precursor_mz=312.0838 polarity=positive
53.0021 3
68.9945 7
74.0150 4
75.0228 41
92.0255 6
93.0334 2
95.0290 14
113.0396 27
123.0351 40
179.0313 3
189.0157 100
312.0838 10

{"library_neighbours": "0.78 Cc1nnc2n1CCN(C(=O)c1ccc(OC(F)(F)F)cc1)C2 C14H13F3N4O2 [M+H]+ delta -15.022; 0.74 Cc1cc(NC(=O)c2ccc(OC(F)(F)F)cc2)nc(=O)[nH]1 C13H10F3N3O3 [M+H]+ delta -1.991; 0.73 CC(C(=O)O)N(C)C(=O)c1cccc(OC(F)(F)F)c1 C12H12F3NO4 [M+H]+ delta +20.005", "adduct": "[M+H-H2O]+", "neutral_mass": "329.0875", "formula": "C15H14F3NO4", "fragments": "189.0157 C8H4F3O2+, 75.0228 C6H3+, 68.9945 CF3+", "smiles": "C(F)(F)(F)Oc1ccc(C(=O)NCC(C)(O)c2ccco2)cc1", "instrument": "Orbitrap ID-X, MSn scans merged into one pseudo-MS2", "collision_energy": "merged NCE 20/30/40/60"}
